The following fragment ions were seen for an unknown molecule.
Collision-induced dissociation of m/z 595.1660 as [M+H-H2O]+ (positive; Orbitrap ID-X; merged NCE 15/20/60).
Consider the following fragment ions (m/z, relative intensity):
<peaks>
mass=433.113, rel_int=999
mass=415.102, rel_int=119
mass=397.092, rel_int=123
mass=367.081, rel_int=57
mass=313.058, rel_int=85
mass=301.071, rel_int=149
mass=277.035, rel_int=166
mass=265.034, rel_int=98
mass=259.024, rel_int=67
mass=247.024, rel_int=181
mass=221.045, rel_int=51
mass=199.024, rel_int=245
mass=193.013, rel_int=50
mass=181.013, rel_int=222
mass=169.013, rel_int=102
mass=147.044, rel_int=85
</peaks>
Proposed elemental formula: C27H32O16
Structure, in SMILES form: O=C1C(=C(O)C=Cc2ccc(O)cc2)C(O)=C(C2OC(CO)C(O)C(O)C2O)C(=O)C1(O)C1OC(CO)C(O)C(O)C1O
Best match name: Hydroxysafflor Yellow A
